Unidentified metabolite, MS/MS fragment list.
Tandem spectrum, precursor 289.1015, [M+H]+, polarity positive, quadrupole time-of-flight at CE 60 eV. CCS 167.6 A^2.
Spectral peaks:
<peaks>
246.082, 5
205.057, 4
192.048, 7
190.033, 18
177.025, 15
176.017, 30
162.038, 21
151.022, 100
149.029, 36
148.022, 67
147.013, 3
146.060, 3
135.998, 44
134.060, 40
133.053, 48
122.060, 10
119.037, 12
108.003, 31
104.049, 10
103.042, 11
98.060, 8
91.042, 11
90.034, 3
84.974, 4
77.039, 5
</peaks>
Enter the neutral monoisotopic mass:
288.0932
Parent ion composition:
C15H17N2O2S+
MS2 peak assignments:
176.017 C9H6NOS+; 149.029 C8H7NS+; 148.022 C8H6NS+
Write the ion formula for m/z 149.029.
C8H7NS+
Precursor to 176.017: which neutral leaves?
C6H11NO
Are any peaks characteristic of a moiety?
77.039 = phenyl
Which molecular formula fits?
C15H16N2O2S
Note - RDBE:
9
Functional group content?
amide; methoxy; benzene ring; pyrrolidine; thiazole
What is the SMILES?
C1CCN(C(=O)c2cnc(-c3ccc(OC)cc3)s2)C1
Name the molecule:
2-(4-methoxyphenyl)-5-(pyrrolidine-1-carbonyl)-1,3-thiazole
